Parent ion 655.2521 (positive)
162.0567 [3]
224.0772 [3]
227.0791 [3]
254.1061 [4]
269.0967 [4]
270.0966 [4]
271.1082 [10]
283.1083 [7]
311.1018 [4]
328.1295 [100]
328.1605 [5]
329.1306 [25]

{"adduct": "[2M+H]+", "formula": "C17H17N3O4", "fragments": "328.1295 C17H18N3O4+, 283.1083 C16H15N2O3+, 271.1082 C15H15N2O3+", "smiles": "NC(=O)COc1ccc(NC(=O)c2cc(C3CC3)[nH]c(=O)c2)cc1", "name": "N-[4-(carbamoylmethoxy)phenyl]-6-cyclopropyl-2-oxo-1,2-dihydropyridine-4-carboxamide", "instrument": "Bruker timsTOF Pro 2", "collision_energy": "stepped 20/40/60 eV", "ccs": "288.2"}
